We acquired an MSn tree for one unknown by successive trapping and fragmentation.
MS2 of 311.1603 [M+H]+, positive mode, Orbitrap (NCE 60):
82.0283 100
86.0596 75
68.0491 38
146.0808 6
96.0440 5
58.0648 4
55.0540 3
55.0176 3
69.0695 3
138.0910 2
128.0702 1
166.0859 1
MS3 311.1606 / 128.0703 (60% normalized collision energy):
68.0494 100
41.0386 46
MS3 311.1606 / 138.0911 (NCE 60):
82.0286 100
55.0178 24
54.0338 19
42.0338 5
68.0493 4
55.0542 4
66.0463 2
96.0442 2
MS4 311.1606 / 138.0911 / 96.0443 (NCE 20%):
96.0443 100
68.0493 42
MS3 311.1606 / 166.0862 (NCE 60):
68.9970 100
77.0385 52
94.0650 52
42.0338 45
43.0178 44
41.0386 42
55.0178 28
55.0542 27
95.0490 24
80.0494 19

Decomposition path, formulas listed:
C15H23N2O5+, minus C9H13NO3 gives C6H10NO2+
C15H23N2O5+, minus C7H11NO4 gives C8H12NO+, minus C3H6 gives C5H6NO+
C15H23N2O5+, minus C6H11NO3 gives C9H12NO2+
1. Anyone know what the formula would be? C15H22N2O5
2. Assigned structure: n1oc(C(C(=O)N2CC(O)CC2C(=O)OC)C(C)C)cc1C
